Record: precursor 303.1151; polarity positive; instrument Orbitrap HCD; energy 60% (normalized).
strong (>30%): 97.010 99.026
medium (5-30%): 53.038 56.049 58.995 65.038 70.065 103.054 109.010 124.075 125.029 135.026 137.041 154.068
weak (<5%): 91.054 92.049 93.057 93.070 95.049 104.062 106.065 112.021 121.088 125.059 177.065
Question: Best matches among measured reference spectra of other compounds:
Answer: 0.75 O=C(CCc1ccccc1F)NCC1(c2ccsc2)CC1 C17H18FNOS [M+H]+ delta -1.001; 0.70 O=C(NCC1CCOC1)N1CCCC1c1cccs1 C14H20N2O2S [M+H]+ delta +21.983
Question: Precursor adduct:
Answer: [M+H]+
Question: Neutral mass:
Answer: 302.1089
Question: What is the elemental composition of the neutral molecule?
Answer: C16H18N2O2S
Question: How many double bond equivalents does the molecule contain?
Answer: 9
Question: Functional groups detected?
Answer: methoxy; urea; benzene ring; thiophene
Question: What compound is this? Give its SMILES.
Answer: COc1cccc(NC(=O)NCC2(c3cccs3)CC2)c1
